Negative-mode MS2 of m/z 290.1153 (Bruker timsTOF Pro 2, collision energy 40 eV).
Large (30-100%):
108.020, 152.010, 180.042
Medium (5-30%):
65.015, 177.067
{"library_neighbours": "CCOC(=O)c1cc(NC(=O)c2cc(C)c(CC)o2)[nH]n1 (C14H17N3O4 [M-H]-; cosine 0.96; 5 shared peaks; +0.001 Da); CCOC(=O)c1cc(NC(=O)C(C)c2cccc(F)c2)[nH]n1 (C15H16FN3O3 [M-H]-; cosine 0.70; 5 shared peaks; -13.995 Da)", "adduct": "[M-H]-", "neutral_mass": "291.1219", "formula": "C14H17N3O4", "smiles": "CCOC(=O)c1cc(NC(=O)c2oc(CC)cc2C)[nH]n1"}
